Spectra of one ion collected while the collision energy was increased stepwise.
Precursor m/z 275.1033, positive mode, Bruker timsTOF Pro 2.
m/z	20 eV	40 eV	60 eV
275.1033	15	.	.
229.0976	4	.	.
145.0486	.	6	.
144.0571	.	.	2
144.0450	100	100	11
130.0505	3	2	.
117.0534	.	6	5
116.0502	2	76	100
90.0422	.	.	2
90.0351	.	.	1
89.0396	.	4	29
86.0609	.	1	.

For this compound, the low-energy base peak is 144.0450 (C9H6NO+) and the high-energy base peak is 116.0502 (C8H6N+).
adduct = [M+H]+
fragments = 144.0450 C9H6NO+, 116.0502 C8H6N+
formula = C14H14N2O4
smiles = O=C(c1ccc2[nH]ccc2c1)N1CCOC(C(=O)O)C1
